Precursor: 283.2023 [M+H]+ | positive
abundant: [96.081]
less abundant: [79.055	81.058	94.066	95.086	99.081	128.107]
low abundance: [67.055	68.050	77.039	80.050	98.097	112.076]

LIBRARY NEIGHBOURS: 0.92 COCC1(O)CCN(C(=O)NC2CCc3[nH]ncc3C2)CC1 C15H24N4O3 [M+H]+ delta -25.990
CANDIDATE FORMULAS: C15H26N2O3 (+2.4 ppm), C15H26F4 (-7.2 ppm), C8H23FN8O2 (+7.9 ppm), C15H29ClF2 (+8.6 ppm); 10 CHNOPSFCl formulas within 10 ppm
FORMULA: C15H26N2O3
SMILES: COCC1(O)CCN(C(=O)NCC2=CCCCC2)CC1
NAME: N-[(cyclohex-1-en-1-yl)methyl]-4-hydroxy-4-(methoxymethyl)piperidine-1-carboxamide
INSTRUMENT: Bruker timsTOF Pro 2
COLLISION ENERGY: 40 eV
CCS: 171.9
